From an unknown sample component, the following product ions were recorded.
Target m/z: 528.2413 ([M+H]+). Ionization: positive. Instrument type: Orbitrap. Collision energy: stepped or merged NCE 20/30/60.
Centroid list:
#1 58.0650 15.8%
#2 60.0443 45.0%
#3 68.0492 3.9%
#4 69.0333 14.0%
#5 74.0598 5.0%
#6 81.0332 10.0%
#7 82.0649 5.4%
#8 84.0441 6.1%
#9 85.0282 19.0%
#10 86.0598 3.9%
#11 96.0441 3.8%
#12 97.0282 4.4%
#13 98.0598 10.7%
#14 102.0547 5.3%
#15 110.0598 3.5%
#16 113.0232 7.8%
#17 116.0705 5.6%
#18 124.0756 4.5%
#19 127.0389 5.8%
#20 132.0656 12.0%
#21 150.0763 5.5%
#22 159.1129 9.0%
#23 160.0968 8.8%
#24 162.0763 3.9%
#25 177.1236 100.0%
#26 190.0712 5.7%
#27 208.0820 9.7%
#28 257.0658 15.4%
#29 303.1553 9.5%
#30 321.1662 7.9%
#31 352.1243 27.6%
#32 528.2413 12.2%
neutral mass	527.2326
precursor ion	C20H38N3O13+
formula	C20H37N3O13
smiles	CNC1CC(N)C(O)C(OC2OC(CO)C(O)C3OC4(OC(C(N)CO)C(O)C(O)C4O)OC23)C1O
name	hygromycin b
main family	Streptomycetaceae
